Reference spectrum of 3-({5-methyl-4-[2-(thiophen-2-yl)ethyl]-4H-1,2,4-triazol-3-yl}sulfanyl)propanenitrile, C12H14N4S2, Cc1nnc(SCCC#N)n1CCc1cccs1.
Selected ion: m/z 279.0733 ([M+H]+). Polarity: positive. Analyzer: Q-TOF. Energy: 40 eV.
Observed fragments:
<moz>67.055 77.039 111.027 116.028</moz>
<abundance>48 145 999 227</abundance>
<label>"" "" "C6H7S+" "C3H6N3S+"</label>
Collision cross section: 155.9
